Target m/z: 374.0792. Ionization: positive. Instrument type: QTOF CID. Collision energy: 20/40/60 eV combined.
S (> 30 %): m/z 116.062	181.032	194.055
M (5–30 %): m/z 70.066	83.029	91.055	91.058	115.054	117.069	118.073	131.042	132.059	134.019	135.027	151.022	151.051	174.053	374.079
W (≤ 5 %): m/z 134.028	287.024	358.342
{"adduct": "[M+H]+", "formula": "C15H14F3N3O3S", "smiles": "Cn1nc(C(F)(F)F)cc1C(=O)NC1CCS(=O)(=O)c2ccccc21"}
